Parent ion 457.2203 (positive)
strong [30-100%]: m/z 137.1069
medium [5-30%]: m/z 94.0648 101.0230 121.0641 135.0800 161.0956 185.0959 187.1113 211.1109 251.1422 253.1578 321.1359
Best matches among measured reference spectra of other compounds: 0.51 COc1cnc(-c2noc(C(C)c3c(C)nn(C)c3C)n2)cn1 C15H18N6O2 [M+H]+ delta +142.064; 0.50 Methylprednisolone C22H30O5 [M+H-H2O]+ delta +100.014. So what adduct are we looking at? [M+H-H2O]+. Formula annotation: C26H34O8. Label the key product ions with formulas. 253.1578 C18H21O+; 251.1422 C18H19O+; 211.1109 C15H15O+; 187.1113 C13H15O+; 161.0956 C11H13O+; 135.0800 C9H11O+; 121.0641 C8H9O+; 101.0230 C4H5O3+. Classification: Steroids and steroid derivatives / Pregnane steroids. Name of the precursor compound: Methylprednisolone hemisuccinate. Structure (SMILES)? CC1CC2C(C(O)CC3(C)C2CCC3(O)C(=O)COC(=O)CCC(=O)O)C2(C)C=CC(=O)C=C12. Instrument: Orbitrap ID-X. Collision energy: NCE 30.
